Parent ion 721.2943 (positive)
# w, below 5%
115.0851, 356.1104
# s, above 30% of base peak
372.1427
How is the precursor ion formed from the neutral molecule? [2M+Na]+. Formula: C19H19N5O2. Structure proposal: CCc1c(C(=O)Nc2cccc(NC(N)=O)c2)cnn1-c1ccccc1. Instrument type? Bruker timsTOF Pro 2. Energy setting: 60 eV. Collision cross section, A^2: 268.1.
